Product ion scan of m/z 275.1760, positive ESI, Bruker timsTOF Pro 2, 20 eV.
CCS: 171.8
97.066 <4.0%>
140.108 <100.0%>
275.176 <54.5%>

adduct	[M+H]+
formula	C16H22N2O2
precursor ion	C16H23N2O2+
smiles	C1CC2(CCN(CC(=O)Nc3cccc(C)c3)C2)CO1
